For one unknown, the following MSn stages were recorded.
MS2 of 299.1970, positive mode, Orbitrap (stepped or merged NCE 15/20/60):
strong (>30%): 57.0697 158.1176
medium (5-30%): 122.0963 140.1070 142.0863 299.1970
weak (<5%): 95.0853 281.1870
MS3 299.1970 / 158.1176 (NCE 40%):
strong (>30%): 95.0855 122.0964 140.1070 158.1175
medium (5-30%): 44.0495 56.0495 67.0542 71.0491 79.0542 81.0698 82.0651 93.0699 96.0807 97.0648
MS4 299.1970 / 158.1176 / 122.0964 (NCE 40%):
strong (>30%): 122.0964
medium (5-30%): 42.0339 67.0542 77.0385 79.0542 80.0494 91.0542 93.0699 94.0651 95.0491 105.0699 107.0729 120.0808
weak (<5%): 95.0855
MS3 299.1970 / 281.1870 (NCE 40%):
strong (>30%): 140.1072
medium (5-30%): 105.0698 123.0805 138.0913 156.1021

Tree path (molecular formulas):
C15H27N2O4+, minus C7H11NO2 gives C8H16NO2+, minus H4O2 gives C8H12N+
C15H27N2O4+, minus H2O gives C15H25N2O3+
1. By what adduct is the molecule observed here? [M+H]+
2. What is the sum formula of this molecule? C15H26N2O4
3. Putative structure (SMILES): CC(C)(C)C(=O)NCC(=O)N1CCC(CCC(=O)O)CC1
